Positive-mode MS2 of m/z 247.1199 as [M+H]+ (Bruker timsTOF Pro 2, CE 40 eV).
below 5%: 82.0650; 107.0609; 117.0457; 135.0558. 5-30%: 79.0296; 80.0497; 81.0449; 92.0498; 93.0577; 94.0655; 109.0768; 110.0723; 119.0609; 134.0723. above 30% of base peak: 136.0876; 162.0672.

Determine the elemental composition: C12H14N4O2. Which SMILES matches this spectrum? O=C(NCC#CCO)Nc1ccc(C2CC2)nn1.
